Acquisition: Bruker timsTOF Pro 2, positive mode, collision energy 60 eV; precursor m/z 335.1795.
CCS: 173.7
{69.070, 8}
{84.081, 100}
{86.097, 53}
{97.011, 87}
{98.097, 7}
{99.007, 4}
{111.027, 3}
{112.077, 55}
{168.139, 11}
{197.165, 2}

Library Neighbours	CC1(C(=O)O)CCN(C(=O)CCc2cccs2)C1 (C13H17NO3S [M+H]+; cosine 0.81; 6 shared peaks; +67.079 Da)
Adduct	[M+H]+
Neutral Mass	334.1715
Formula	C18H26N2O2S
Precursor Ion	C18H27N2O2S+
Groups	amide, piperidine, thiophene
Smiles	C(=O)(C1CCN(C(=O)CCc2cccs2)CC1)N1CCCCC1
